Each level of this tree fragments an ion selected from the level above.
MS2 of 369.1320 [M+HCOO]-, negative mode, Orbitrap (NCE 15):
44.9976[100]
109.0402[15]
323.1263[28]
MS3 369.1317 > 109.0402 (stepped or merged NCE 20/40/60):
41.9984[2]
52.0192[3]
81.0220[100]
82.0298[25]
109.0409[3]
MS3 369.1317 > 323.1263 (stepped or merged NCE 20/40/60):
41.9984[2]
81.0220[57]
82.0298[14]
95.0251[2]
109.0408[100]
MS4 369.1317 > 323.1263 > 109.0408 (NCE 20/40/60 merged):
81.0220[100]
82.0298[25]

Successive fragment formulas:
C17H17N6O4- -(C12H12N4O3)-> C5H5N2O-
C17H17N6O4- -(CH2O2)-> C16H15N6O2- -(C11H10N4O)-> C5H5N2O-
Formula: C16H16N6O2
Smiles: Cn1cc(-c2cc(CNC(=O)Cn3ncccc3=O)ccn2)cn1
